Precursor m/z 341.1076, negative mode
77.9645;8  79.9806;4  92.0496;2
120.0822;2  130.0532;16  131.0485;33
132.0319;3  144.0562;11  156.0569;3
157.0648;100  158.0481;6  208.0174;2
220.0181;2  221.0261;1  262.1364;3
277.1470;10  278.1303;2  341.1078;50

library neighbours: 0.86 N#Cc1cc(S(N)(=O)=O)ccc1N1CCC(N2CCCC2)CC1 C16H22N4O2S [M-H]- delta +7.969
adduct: [M-H]-
candidate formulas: C17H18N4O2S (-0.5 ppm), C15H12F2N8 (-1.2 ppm), C11H18ClF3N6O (-9.9 ppm); 74 CHNOPSFCl formulas within 10 ppm
formula: C17H18N4O2S
precursor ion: C17H17N4O2S-
groups: aniline nitrogen; nitrile; sulfonamide; benzene ring; piperazine
smiles: N#Cc1cc(S(N)(=O)=O)ccc1N1CCN(c2ccccc2)CC1
instrument: Bruker timsTOF Pro 2
collision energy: 40 eV
ccs: 190.1
